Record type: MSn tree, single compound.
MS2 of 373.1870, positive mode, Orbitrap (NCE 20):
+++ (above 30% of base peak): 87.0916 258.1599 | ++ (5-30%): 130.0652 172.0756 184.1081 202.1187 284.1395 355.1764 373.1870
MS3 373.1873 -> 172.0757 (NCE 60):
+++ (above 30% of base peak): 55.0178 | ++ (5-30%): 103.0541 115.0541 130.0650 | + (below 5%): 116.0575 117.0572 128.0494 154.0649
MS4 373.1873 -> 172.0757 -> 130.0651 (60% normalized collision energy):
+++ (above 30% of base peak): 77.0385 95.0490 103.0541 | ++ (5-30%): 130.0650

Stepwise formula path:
C19H25N4O4+ -(C8H15N3O3)-> C11H10NO+ -(C2H2O)-> C9H8N+
Which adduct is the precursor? [M+H]+
From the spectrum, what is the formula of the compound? C19H24N4O4
What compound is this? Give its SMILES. O=C(O)CCNC(=O)N1CCN(C(=O)CCc2c[nH]c3ccccc23)CC1
Best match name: N-({4-[3-(1H-indol-3-yl)propanoyl]piperazin-1-yl}carbonyl)-beta-alanine
